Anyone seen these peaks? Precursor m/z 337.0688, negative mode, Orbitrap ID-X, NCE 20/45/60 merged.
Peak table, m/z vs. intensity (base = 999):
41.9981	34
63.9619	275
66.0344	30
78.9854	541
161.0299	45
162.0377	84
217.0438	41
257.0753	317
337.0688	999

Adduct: [M-H]-
Formula: C15H18N2O3S2
Rdbe: 8
Smiles: Cc1ccc(-c2c[nH]cc2C(=O)N2CCC(S(C)(=O)=O)C2)s1
